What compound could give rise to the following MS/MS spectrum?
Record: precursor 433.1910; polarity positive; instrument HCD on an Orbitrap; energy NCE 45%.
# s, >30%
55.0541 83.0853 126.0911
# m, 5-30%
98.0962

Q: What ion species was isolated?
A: [M+H]+
Q: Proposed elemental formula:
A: C21H28N4O4S
Q: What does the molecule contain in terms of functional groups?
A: amide; sulfonamide; benzene ring; piperidine
Q: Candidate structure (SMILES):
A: CC1CCN(S(=O)(=O)c2ccc(-c3nnc(C(=O)N4CCCCCC4)o3)cc2)CC1
Q: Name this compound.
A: 1-(5-{4-[(4-METHYLPIPERIDIN-1-YL)SULFONYL]PHENYL}-1,3,4-OXADIAZOLE-2-CARBONYL)AZEPANE
